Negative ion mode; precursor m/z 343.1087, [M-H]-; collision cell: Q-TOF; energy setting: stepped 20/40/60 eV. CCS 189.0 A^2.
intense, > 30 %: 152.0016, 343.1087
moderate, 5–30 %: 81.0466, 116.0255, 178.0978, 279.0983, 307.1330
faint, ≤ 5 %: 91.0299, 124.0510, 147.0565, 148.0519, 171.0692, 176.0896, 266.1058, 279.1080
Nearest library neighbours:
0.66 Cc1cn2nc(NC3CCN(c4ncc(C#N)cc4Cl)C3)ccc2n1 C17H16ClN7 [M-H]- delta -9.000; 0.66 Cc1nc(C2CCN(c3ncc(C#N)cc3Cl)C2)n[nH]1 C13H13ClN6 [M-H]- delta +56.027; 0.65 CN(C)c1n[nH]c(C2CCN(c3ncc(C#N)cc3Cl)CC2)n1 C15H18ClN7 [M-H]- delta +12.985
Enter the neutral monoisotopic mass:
344.1152
Predicted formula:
C16H17ClN6O
Which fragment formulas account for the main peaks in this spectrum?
178.0978 C9H12N3O-; 152.0016 C6H3ClN3-; 81.0466 C4H5N2-
Report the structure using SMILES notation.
Cn1cc(C(=O)NC2CCN(c3ncc(C#N)cc3Cl)CC2)cn1
Name:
N-[1-(3-chloro-5-cyanopyridin-2-yl)piperidin-4-yl]-1-methyl-1H-pyrazole-4-carboxamide
